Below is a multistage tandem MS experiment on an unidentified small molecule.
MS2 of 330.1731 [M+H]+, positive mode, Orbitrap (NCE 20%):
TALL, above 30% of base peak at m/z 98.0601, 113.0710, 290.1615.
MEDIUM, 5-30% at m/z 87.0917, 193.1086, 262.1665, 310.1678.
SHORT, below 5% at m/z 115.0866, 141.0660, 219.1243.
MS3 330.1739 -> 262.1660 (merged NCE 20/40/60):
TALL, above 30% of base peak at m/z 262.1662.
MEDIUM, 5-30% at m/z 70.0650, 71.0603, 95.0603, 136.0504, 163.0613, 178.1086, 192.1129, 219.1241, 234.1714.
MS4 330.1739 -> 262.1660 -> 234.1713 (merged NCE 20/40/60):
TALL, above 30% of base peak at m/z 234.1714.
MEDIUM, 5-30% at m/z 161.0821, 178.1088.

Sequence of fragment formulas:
C14H22F2N5O2+ -(CH2F2O)-> C13H20N5O+ -(CO)-> C12H20N5+
{"formula": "C14H21F2N5O2", "smiles": "CC(C)Cn1ncc(NC(=O)N2CCNC(=O)C2C)c1C(F)F"}
